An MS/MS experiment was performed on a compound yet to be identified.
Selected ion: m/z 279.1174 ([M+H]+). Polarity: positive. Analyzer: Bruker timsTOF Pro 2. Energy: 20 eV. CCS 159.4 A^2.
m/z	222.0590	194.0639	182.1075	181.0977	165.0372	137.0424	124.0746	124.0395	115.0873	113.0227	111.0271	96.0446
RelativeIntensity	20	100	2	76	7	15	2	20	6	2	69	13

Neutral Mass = 278.1089
Precursor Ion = C14H19N2O2S+
Fragments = 194.0639 C10H12NOS+; 181.0977 C9H13N2O2+; 111.0271 C6H7S+
Formula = C14H18N2O2S
Rdbe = 7
Groups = amide, thiophene
Smiles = Cc1ccc(C2CC2C(=O)NCC(=O)NC2CC2)s1
